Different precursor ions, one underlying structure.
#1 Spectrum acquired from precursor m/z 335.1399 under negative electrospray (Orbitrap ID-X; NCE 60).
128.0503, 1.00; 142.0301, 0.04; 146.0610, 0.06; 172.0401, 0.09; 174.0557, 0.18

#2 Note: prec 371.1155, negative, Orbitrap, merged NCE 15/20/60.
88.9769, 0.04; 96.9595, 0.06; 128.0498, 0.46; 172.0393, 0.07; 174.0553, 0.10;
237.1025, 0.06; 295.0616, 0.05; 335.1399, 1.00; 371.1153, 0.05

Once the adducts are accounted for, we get 336.1472 from 335.1399 as [M-H]-; 336.1461 from 371.1155 as [M+Cl]-.
{"formula": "C20H20N2O3", "fragments": "from the [M-H]- precursor, 174.0557 C10H8NO2-; 172.0401 C10H6NO2-; 146.0610 C9H8NO-; 142.0301 C9H4NO-; 128.0503 C9H6N-", "name": "methyl1-[2-(2,3-dimethylanilino)-2-oxoethyl]-1H-indole-3-carboxylate", "smiles": "COC(=O)c1cn(CC(=O)Nc2cccc(C)c2C)c2ccccc12"}
